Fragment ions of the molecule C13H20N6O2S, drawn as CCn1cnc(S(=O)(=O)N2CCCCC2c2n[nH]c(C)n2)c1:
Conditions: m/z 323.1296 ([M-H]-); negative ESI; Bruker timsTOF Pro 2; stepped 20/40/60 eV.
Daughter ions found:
- INTENSE (above 30% of base peak): 174.034 [C5H8N3O2S-] 323.130 [C13H19N6O2S-]
- MODERATE (5-30%): 77.966 [NO2S-] 95.055 146.003 [C3H4N3O2S-] 148.088 [C8H10N3-]
- FAINT (below 5%): 132.056 [C7H6N3-] 136.087 [C7H10N3-]
CCS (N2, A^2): 170.8
